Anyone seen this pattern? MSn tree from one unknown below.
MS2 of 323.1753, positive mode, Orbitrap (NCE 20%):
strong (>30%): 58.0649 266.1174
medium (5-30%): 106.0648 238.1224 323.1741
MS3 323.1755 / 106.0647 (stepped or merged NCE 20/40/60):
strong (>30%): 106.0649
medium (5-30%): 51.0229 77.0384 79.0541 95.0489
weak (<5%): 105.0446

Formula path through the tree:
C20H23N2O2+, minus C13H15NO2 gives C7H8N+
Question: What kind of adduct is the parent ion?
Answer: [M+H]+
Question: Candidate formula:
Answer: C20H22N2O2
Question: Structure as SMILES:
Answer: c1(CC(=O)NC2CC2)ccc(NC(=O)CCc2ccccc2)cc1
